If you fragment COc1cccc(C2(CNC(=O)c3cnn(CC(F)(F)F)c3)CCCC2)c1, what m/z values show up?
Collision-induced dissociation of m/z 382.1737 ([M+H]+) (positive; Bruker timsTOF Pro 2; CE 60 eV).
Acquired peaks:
strong (>30%): 177.0275
medium (5-30%): 91.0547 121.0651 157.0215
weak (<5%): 77.0392 80.0376 81.0707 108.0321
Collision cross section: 186.8
